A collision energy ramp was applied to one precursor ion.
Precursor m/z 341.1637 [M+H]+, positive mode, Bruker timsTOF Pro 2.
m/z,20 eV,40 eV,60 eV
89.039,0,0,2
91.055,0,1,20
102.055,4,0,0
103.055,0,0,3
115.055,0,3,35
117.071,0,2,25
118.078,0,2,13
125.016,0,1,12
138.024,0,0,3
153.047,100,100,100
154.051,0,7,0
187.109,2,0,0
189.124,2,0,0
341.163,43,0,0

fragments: 153.047 C9H10Cl+, 125.016 C7H6Cl+, 118.078 C9H10+, 117.071 C9H9+, 115.055 C9H7+, 91.055 C7H7+
formula: C17H25ClN2O3
smiles: Cc1cc(Cl)cc(C)c1CN1CCOC(CN(C)CC(=O)O)C1
